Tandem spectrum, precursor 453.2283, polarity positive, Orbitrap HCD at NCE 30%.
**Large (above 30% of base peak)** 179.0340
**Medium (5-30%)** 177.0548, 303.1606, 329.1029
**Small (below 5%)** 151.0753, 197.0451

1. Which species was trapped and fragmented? [M+H]+
2. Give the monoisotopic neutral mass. 452.2199
3. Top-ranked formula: C27H32O6
4. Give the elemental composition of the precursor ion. C27H33O6+
5. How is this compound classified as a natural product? Shikimates and Phenylpropanoids; Flavonoids; Flavanones
6. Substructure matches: ketone; phenol; methoxy; benzene ring; prenyl
7. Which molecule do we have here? (2S)-2'-methoxykurarinone
8. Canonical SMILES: C=C(C)C(CC=C(C)C)Cc1c(O)cc(OC)c2c1OC(c1ccc(O)cc1OC)CC2=O
